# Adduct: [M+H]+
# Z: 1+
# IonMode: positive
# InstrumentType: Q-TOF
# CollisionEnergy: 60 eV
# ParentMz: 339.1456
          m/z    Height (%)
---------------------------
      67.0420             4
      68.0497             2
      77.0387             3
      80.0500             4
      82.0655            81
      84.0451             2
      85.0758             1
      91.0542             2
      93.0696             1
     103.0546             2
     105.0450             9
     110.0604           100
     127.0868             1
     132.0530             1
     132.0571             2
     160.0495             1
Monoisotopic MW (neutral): 338.1379
Looking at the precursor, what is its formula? C18H19N4O3+
Determine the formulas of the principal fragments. 110.0604 C6H8NO+; 105.0450 C6H5N2+; 82.0655 C5H8N+; 80.0500 C5H6N+; 77.0387 C6H5+; 67.0420 C4H5N+
What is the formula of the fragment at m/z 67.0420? C4H5N+
Neutral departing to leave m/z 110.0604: C12H11N3O2
Is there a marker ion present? 77.0387 = phenyl
Which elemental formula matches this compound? C18H18N4O3
Rings/DBs: 12
Which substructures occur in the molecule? amide; lactam; nitrile; benzene ring
Identify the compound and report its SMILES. N#Cc1c[nH]c(C(=O)NC2CC(=O)N(CCOc3ccccc3)C2)c1
